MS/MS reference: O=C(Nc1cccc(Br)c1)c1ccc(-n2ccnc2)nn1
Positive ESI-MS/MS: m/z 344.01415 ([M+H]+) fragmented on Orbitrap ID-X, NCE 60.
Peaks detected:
# above 30% of base peak
69.04438	79.02871
# 5-30%
52.01792	169.96001
# below 5%
42.03366	68.03655	91.04134	97.03934	120.05537	182.95550	197.95523	344.01511
